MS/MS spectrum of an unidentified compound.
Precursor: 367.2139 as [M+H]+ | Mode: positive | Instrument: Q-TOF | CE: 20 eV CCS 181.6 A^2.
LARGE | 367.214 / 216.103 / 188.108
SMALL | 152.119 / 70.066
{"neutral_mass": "366.2056", "precursor_ion": "C21H27N4O2+", "fragments": "216.103 C13H14NO2+; 188.108 C12H14NO+; 152.119 C8H14N3+; 70.066 C4H8N+", "diagnostic_ions": "70.066 = pyrrolinium (proline/pyrrolidine immonium)", "formula": "C21H26N4O2", "rdbe": "11", "groups": "amide; benzene ring; piperidine; pyrrolidine; pyrazole", "smiles": "c1ccccc1CC(=O)N1CCCC1C(=O)N1CCC(n2cccn2)CC1", "name": "2-phenyl-1-{2-[4-(1H-pyrazol-1-yl)piperidine-1-carbonyl]pyrrolidin-1-yl}ethan-1-one"}
